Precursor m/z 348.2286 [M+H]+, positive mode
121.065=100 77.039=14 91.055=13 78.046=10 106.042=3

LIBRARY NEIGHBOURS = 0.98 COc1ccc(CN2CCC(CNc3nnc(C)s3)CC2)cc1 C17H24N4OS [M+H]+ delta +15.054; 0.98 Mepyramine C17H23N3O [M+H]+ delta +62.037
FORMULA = C19H29N3O3
FRAGMENTS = 121.065 C8H9O+; 91.055 C7H7+; 78.046 C6H6+; 77.039 C6H5+
RDBE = 7
SMILES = C1CCCC1CC(=O)NCCNC(=O)N(C)Cc1ccc(OC)cc1
INSTRUMENT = Bruker timsTOF Pro 2
COLLISION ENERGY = 60 eV
CCS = 193.7
